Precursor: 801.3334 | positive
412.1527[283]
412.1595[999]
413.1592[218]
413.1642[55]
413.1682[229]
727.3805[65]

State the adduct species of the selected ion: [2M+Na]+. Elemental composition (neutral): C21H22F3N3O. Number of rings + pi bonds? 11. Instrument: Bruker timsTOF Pro 2. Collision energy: 60 eV. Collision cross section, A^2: 279.0.
